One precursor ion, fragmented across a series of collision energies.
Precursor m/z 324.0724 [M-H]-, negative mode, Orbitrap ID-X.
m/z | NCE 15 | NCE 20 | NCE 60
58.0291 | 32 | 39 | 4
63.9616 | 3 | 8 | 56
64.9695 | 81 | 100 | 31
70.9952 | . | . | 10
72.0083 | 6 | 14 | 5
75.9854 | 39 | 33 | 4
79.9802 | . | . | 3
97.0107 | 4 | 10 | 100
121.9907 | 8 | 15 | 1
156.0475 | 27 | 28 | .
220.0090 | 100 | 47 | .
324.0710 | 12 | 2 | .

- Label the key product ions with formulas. 156.0475 C7H10NOS-, 121.9907 C2H4NO3S-, 75.9854 CH2NOS-, 64.9695 HO2S-, 58.0291 C2H4NO-
- Which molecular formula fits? C15H19NO3S2
- Output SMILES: Cc1ccsc1C(O)CNS(=O)(=O)CCc1ccccc1
